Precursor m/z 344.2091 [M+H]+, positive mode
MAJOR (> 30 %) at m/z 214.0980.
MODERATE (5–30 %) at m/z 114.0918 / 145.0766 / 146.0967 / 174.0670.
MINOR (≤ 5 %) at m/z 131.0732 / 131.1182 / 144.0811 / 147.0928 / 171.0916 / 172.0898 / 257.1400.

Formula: C18H25N5O2
Molecular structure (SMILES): c1c(NC(=O)NCCN2CCOCC2)nn(-c2ccc(C)cc2)c1C
Which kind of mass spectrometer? Bruker timsTOF Pro 2
CE: 40 eV
Collision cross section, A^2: 191.3
